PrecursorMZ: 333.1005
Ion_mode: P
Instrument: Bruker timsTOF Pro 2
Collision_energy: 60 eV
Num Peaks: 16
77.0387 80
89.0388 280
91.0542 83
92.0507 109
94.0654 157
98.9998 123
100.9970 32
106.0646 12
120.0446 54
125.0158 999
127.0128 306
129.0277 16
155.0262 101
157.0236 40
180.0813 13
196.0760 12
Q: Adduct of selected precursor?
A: [M+H]+
Q: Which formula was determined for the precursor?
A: C17H18ClN2O3+
Q: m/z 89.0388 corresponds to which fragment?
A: C7H5+
Q: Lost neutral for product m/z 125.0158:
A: C10H12N2O3
Q: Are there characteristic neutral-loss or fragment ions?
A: 125.0158 = chlorobenzyl; 91.0542 = benzyl/tropylium; 77.0387 = phenyl
Q: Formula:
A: C17H17ClN2O3
Q: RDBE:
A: 10
Q: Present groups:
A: amide; methoxy; benzene ring; aryl chloride
Q: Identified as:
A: 3-[2-(5-chloro-2-methoxyphenyl)acetamido]-N-methylbenzamide
Q: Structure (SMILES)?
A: c1(OC)ccc(Cl)cc1CC(=O)Nc1cccc(C(=O)NC)c1
